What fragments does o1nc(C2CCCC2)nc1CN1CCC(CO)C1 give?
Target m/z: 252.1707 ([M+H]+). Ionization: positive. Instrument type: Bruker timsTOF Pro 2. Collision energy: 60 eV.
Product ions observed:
# STRONG (30-100%)
96.082 [C6H10N+], 114.092 [C6H12NO+]
# MEDIUM (5-30%)
71.050 [C4H7O+], 82.065 [C5H8N+], 83.074 [C5H9N+], 84.082 [C5H10N+]
# WEAK (0-5%)
77.041 [C6H5+], 80.051 [C5H6N+], 81.058 [C5H7N+]
Collision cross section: 164.2
